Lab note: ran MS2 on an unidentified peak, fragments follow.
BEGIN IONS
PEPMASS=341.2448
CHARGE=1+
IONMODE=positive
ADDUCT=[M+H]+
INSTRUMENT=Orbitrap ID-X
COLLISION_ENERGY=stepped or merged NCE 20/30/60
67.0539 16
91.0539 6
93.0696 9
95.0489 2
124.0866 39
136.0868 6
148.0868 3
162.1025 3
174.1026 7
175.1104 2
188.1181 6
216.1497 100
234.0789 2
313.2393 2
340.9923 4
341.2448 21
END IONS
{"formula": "C19H28N6", "smiles": "Cc1cc(C)nc(N2C3CCC2CC(n2cc(C(C)(C)C)nn2)C3)n1"}
